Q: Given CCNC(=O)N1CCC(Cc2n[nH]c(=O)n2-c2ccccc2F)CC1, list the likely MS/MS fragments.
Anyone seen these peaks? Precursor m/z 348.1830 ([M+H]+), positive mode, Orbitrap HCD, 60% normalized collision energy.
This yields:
MZ = [192.0569,260.1193,206.0726,82.0651,150.0588,149.0511,218.0726,79.0542,136.0558,55.0542,109.0449,81.0699,232.0883,67.0542,180.0569,258.1038,303.1255,230.0726,246.1038,157.0761]
ab = [100,43,33,20,19,15,13,11,11,9,8,8,8,7,7,7,6,6,5,5]
ion = ["C9H7FN3O+","C14H15FN3O+","C10H9FN3O+","C5H8N+","","","C11H9FN3O+","C6H7+","","C4H7+","C7H6F+","C6H9+","C12H11FN3O+","C5H7+","C8H7FN3O+","C14H13FN3O+","C15H16FN4O2+","C12H9FN3O+","C13H13FN3O+",""]
